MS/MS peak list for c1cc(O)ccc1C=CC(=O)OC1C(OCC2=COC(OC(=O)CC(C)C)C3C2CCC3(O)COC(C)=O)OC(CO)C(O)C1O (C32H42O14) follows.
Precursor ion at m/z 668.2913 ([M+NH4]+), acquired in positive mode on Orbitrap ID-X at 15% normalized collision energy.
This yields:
147.0447 / 7%
163.0755 / 9%
180.1023 / 5%
181.0862 / 24%
198.1129 / 2%
223.0966 / 3%
231.0657 / 2%
333.0969 / 3%
351.1075 / 100%
369.1183 / 7%
